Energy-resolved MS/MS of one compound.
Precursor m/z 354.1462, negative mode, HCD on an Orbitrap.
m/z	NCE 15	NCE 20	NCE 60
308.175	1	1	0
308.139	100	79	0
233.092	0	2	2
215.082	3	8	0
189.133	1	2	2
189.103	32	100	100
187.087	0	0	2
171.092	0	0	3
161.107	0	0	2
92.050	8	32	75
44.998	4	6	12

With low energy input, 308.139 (C18H18N3O2-) is the prominent product ion; with high energy input, 189.103 (C11H13N2O-) is.
Question: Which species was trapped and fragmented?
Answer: [M+HCOO]-
Question: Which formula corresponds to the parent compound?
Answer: C18H19N3O2
Question: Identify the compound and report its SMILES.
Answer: c1cccc(NC(=O)Nc2ccc(C)c(N3CCCC3=O)c2)c1
